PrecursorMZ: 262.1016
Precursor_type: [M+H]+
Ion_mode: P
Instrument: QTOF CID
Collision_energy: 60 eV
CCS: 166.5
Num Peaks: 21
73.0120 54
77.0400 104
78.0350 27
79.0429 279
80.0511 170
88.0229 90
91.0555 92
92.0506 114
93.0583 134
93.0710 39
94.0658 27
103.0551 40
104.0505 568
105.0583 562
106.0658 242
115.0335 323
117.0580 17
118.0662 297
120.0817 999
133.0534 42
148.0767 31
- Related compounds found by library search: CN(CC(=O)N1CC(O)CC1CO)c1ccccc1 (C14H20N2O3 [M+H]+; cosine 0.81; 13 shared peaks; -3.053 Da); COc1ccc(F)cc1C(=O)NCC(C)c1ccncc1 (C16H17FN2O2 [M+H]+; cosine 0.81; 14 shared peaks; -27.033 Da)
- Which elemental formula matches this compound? C13H15N3OS
- Which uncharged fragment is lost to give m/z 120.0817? C5H6N2OS
- Output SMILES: Cc1csc(NC(=O)CC(C)c2ccncc2)n1
